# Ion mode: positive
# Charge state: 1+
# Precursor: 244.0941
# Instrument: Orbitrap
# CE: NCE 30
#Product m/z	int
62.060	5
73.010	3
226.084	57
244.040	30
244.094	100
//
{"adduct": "[M+Na]+", "candidate_formulas": "C10H17F2NS (-0.4 ppm), C12H15NO3 (-1.4 ppm), C7H16ClN5O (+2.4 ppm), C6H16N5O2P (+3.2 ppm)", "formula": "C12H15NO3", "fragments": "226.084 C12H13NNaO2+", "smiles": "CC1(C)CCc2[nH]c(=O)c(C(=O)O)cc2C1"}
